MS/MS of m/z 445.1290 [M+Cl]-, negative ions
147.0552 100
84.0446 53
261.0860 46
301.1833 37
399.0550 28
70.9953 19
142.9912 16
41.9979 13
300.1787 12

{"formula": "C21H22N4O5", "fragments": "41.9979 CNO-", "diagnostic_ions": "41.9979 = cyanate", "class": "Amino acids, peptides, and analogues", "groups": "amide; lactam; urea; benzene ring", "smiles": "O=C(CCCNC(=O)N1CC(=O)Nc2ccccc21)NCc1ccc2c(c1)OCO2", "instrument": "Orbitrap ID-X", "collision_energy": "NCE 20%"}
